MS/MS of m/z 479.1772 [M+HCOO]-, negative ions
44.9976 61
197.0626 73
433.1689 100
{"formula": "C21H27FN4O3S", "smiles": "CC(C)S(=O)(=O)c1ccc(CC(=O)NCC2CCN(c3ncc(F)cn3)CC2)cc1", "instrument": "Orbitrap ID-X", "collision_energy": "15% (normalized)"}
